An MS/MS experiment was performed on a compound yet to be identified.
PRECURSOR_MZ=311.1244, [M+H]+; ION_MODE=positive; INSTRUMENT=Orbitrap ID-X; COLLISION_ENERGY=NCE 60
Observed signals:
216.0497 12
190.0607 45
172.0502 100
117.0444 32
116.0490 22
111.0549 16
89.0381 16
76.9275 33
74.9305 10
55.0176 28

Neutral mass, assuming [M+H]+: 311.1244 - 1.0073 = 310.1171 Da.
My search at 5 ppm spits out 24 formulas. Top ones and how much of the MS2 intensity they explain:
C10H15ClN10 +0.5 ppm, 58%
C7H15F5N6O2 -1.7 ppm, 46%
C14H18N2O6 +2.1 ppm, 40%
C15H14N6O2 -2.3 ppm, 83%
For C15H14N6O2, m/z 55.0176 corresponds to C3H3O+; C10H15ClN10 offers no such fragment.
Best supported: C15H14N6O2, mass error -2.3 ppm, RDBE 12.
Assigned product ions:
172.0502 C9H6N3O+, loss of C6H9N3O
111.0549 C5H7N2O+, loss of C10H8N4O
55.0176 C3H3O+, loss of C12H12N6O
Structure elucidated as o1nc(C)nc1C1CN(C(=O)c2cnn(-c3ccccc3)n2)C1; its formula is C15H14N6O2.
